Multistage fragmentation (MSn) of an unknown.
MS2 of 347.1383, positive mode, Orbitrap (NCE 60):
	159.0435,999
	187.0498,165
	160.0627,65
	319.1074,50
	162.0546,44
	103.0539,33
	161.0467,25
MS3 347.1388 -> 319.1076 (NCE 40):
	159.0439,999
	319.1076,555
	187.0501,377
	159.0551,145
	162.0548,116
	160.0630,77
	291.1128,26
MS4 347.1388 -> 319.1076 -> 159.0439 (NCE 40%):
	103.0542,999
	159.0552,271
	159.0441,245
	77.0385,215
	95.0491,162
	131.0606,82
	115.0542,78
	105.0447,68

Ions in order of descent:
C21H19N2O3+ -(C2H4)-> C19H15N2O3+ -(C9H8N2O)-> C10H7O2+
The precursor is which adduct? [M+H]+. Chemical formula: C21H18N2O3. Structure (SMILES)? CCOc1ccc(NC(=O)c2oc3ccccc3c2C)c2cccnc12.
